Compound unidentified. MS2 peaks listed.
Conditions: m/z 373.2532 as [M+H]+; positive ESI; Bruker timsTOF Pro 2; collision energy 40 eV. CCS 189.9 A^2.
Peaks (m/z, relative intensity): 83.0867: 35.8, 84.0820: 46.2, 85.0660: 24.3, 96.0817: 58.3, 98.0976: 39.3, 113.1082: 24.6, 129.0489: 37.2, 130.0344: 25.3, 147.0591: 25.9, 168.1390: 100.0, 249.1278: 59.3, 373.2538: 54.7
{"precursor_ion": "C19H37N2O3S+", "fragments": "98.0976 C6H12N+, 96.0817 C6H10N+, 84.0820 C5H10N+", "diagnostic_ions": "84.0820 = tetrahydropyridinium (piperidine type)", "formula": "C19H36N2O3S", "groups": "secondary amine, sulfonamide, piperidine", "smiles": "CC1CC(NC2CCN(S(=O)(=O)C3CCOCC3)CC2)CC(C)(C)C1"}
